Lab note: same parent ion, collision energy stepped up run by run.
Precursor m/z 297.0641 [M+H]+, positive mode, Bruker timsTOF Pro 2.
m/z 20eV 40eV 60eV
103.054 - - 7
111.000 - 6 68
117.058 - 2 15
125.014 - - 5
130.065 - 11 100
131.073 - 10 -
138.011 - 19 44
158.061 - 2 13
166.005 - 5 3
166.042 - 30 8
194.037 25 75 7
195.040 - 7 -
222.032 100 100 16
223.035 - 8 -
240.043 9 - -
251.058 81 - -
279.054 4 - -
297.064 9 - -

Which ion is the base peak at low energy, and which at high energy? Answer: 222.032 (C11H9ClNO2+) and 130.065 (C9H8N+), respectively.
Fragments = 251.058 C12H12ClN2O2+, 222.032 C11H9ClNO2+, 194.037 C10H9ClNO+, 166.042 C9H9ClN+, 158.061 C10H8NO+, 138.011 C7H5ClN+, 131.073 C9H9N+, 130.065 C9H8N+
Formula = C13H13ClN2O4
Smiles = O=C(O)CNC(=O)C1CCN(c2cccc(Cl)c2)C1=O
